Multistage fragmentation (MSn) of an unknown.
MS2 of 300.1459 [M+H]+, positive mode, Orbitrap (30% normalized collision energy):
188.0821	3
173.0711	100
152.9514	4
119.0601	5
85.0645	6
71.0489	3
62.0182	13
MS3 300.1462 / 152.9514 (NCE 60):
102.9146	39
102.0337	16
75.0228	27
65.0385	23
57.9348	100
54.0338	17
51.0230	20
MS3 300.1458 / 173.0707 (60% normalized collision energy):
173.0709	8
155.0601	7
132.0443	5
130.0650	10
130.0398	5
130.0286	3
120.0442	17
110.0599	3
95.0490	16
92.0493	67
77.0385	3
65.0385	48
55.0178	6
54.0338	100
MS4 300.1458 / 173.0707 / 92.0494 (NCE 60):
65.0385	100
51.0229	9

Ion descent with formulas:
C15H18N5O2+, minus C5H9N3O gives C10H9N2O+
- Anyone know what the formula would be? C15H17N5O2
- Structure, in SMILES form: n1nc(CC(C)O)cn1CCc1nc2ccccc2c(=O)[nH]1
- Exam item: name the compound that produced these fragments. 2-{2-[4-(2-hydroxypropyl)-1H-1,2,3-triazol-1-yl]ethyl}-3,4-dihydroquinazolin-4-one
